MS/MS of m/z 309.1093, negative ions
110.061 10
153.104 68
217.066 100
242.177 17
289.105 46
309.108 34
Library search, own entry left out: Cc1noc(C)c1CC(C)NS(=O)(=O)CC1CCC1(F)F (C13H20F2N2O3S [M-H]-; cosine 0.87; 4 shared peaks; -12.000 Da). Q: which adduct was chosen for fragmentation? [M-H]-. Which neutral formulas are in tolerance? C12H20F2N2O3S (+1.0 ppm), C9H19ClN6O4 (+3.0 ppm), C8H16F2N8OS (+9.6 ppm); 46 CHNOPSFCl formulas within 10 ppm. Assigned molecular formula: C12H20F2N2O3S. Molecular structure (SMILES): Cc1noc(C)c1CC(C)NS(=O)(=O)CCC(C)(F)F. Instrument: Bruker timsTOF Pro 2. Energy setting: 20 eV. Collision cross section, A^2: 174.8.
